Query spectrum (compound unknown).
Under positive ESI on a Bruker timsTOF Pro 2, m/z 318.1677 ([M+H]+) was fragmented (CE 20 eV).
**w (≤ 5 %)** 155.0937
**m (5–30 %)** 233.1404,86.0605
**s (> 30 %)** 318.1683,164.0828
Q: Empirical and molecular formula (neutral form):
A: C14H19N7O2
Q: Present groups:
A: alcohol; aniline nitrogen; urea; pyridine; pyrrolidine
Q: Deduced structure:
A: CN(C)c1ccc(NC(=O)N2CC(O)C(n3ccnn3)C2)cn1
